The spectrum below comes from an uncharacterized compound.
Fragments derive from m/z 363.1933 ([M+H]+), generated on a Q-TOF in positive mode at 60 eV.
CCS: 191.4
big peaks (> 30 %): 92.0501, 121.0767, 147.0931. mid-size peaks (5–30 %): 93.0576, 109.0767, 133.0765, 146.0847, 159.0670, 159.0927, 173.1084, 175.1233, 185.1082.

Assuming [M+H]+, subtracting the adduct gives 363.1933 - 1.0073 = 362.1860 Da for the neutral.
For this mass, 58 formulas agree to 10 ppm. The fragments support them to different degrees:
C20H22N6O +1.4 ppm, 100%
C17H23FN6O2 -1.7 ppm, 100%
C18H27N4O2P -3.1 ppm, 100%
Tied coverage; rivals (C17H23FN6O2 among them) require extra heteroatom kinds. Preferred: C20H22N6O, +1.4 ppm, RDBE 13.
Peak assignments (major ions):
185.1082 C12H13N2+, loss of C8H10N4O
175.1233 C11H15N2+, loss of C9H8N4O
173.1084 C11H13N2+, loss of C9H10N4O
159.0927 C10H11N2+, loss of C10H12N4O
159.0670 C8H7N4+, loss of C12H16N2O
147.0931 C9H11N2+, loss of C11H12N4O
121.0767 C7H9N2+, loss of C13H14N4O
93.0576 C6H7N+, loss of C14H16N5O
92.0501 C6H6N+, loss of C14H17N5O
Substructure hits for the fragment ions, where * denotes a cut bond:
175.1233 *C1CCN(c2ccc(C)cn2)CC1
173.1084 *C1CCN(c2ccc(C)cn2)CC1
159.0927 *c1ccc(N2CCC(*)CC2)nc1
159.0670 *Nc1ccc(-c2nnc[nH]2)cc1
Compound: n1cc(C)ccc1N1CCC(C(=O)Nc2ccc(-c3nnc[nH]3)cc2)CC1; Formula: C20H22N6O
